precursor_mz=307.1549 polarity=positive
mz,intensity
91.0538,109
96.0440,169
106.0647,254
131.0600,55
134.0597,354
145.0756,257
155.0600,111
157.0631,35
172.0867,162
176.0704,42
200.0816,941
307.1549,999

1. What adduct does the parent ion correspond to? [M+H]+
2. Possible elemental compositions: C18H26S2 (+0.1 ppm), C14H23FO6 (-0.8 ppm), C18H18N4O (-1.4 ppm), C13H18F4N4 (+2.8 ppm), C15H24F2O2S (+3.6 ppm); 13 CHNOPSFCl formulas within 5 ppm
3. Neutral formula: C18H18N4O
4. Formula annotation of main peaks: 200.0816 C11H10N3O+, 172.0867 C10H10N3+, 155.0600 C10H7N2+, 134.0597 C8H8NO+, 106.0647 C7H8N+
5. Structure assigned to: 5-ethyl-N-methyl-N-phenyl-1-(2-pyridinyl)-1H-pyrazole-4-carboxamide
6. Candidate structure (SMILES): c1cccc(N(C)C(=O)c2cnn(-c3ccccn3)c2CC)c1
7. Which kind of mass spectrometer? Orbitrap ID-X
8. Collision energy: merged NCE 20/30/45/60
